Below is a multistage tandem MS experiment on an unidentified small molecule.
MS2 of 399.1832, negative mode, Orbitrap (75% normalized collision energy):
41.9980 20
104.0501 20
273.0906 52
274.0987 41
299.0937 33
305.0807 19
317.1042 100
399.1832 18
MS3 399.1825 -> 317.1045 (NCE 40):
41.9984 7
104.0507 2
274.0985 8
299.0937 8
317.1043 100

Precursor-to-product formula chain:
C24H23N4O2- -(C6H10)-> C18H13N4O2-
ADDUCT	[M-H]-
FORMULA	C24H24N4O2
SMILES	Cc1ccc(-n2[nH]c3c(cnc4ccc(C(=O)NC5CCCCC5)cc43)c2=O)cc1
